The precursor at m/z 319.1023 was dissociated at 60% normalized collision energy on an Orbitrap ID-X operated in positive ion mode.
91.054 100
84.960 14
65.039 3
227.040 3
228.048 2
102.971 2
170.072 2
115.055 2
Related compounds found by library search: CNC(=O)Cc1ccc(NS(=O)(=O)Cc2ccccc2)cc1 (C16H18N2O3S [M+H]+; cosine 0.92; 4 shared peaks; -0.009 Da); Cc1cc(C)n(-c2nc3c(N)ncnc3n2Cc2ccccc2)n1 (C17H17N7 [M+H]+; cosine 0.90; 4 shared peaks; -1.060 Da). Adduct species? [M+H]+. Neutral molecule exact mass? 318.0939. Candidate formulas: C9H14F4N4O4 (-0.3 ppm), C9H15ClN8O3 (-1.7 ppm), C18H14N4S (+3.5 ppm), C10H10N10O3 (+4.1 ppm), C12H21F3O2S2 (+4.8 ppm); 34 CHNOPSFCl formulas within 5 ppm. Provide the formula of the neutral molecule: C18H14N4S. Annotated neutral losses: C7H8 (toluene) to 227.040. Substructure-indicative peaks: 91.054 = benzyl/tropylium. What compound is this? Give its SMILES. n1c(-c2ccccc2)ccc2nnc(SCc3ccccc3)n12.
